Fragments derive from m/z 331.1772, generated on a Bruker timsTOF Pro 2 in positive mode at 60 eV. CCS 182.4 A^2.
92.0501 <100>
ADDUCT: [M+H]+
CANDIDATE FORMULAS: C17H22N4O3 (+2.2 ppm), C13H26F3N2O2P (+4.6 ppm), C22H22N2O (-10.0 ppm); 39 CHNOPSFCl formulas within 10 ppm
FORMULA: C17H22N4O3
FRAGMENTS: 92.0501 C6H6N+
SMILES: COc1cc(C)cnc1C(=O)N1CC(CO)C(c2cnn(C)c2)C1
